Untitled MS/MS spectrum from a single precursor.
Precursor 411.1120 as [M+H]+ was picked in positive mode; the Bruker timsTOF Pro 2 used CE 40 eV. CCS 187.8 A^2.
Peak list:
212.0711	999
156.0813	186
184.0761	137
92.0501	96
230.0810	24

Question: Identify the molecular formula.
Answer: C22H19ClN2O4
Question: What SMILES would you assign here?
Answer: c1(C(=O)NC(Cc2ccccc2Cl)C(=O)O)cccc(OCc2cccnc2)c1
Question: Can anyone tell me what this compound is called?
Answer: 3-(2-chlorophenyl)-2-({3-[(pyridin-3-yl)methoxy]phenyl}formamido)propanoic acid
